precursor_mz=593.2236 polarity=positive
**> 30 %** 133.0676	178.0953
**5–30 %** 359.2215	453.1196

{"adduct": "[2M+Na]+", "formula": "C14H17F2NO3", "precursor_ion": "C28H34F4N2NaO6+", "smiles": "c1cc(OC(F)F)cc(C(=O)NC2(C)CCOC2C)c1", "name": "3-(difluoromethoxy)-N-(2,3-dimethyloxolan-3-yl)benzamide", "instrument": "Bruker timsTOF Pro 2", "collision_energy": "60 eV", "ccs": "231.5"}
